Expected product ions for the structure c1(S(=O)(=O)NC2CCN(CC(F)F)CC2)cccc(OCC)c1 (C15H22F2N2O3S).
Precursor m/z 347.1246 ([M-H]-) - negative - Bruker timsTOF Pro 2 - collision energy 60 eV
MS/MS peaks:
m/z (Th):
92.0270 93.0351 106.0420 107.0378 109.0297 156.9962 170.9998 196.0071 200.0378
RelativeIntensity:
11 22 3 9 100 4 9 8 2
ion:
[C6H4O-] [C6H5O-] [C7H6O-] - - [C6H5O3S-] - [C8H6NO3S-] [C8H10NO3S-]
